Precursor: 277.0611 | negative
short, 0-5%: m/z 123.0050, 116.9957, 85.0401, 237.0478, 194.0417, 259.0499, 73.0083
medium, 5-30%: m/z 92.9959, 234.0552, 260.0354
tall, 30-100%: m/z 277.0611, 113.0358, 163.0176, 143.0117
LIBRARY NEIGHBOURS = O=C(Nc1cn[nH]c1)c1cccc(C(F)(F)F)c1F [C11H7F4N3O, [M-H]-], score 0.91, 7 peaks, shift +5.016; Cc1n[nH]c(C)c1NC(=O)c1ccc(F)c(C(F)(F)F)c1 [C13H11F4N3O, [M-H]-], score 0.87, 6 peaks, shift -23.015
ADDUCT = [M-H]-
CANDIDATE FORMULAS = C11H11ClN6O (+0.3 ppm), C11H10F4N2O2 (+1.9 ppm), C9H15N2O6P (+5.8 ppm); 38 CHNOPSFCl formulas within 10 ppm
FORMULA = C11H10F4N2O2
FRAGMENTS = 260.0354 C11H6F4NO2-, 234.0552 C10H8F4NO-, 163.0176 C7H3F4-, 143.0117 C7H2F3-, 113.0358 C4H5N2O2-
SMILES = CC(NC(=O)c1cc(F)cc(C(F)(F)F)c1)C(N)=O
INSTRUMENT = Bruker timsTOF Pro 2
COLLISION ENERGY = 20/40/60 eV combined
CCS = 154.4
